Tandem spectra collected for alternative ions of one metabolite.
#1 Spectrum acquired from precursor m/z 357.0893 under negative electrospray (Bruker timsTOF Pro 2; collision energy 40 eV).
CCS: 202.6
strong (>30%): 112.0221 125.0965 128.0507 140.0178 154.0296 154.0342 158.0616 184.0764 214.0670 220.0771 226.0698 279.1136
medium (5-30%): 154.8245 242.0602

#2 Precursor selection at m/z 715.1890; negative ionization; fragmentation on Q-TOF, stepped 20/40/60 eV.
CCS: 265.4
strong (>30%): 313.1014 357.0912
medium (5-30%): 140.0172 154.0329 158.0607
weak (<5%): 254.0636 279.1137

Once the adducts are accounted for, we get 358.0966 from 357.0893 as [M-H]-; 358.0981 from 715.1890 as [2M-H]-.
formula: C18H18N2O4S
fragments: from the [M-H]- precursor, 226.0698 C14H12NS-, 158.0616 C10H8NO-, 140.0178 C6H6NOS-, 128.0507 C9H6N-, 112.0221 C5H6NS-
smiles: CC(=O)NCc1ccc(C(=O)N2Cc3ccccc3CC2C(=O)O)s1
